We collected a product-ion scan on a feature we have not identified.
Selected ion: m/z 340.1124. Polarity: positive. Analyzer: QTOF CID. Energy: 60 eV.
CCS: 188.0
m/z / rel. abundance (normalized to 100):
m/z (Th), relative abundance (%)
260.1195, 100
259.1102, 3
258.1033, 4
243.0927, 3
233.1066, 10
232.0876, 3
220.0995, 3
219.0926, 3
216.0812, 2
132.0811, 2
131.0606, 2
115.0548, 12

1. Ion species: [M+H]+
2. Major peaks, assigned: 260.1195 C17H14N3+; 259.1102 C17H13N3+; 258.1033 C17H12N3+; 115.0548 C9H7+
3. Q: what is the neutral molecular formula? C18H17N3O2S
4. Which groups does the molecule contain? aniline nitrogen, benzene ring, pyrimidine
5. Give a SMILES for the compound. CS(=O)(=O)c1ccc2ncnc(Nc3ccc4c(c3)CCC4)c2c1
6. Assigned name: N-(2,3-dihydro-1H-inden-5-yl)-6-methanesulfonylquinazolin-4-amine
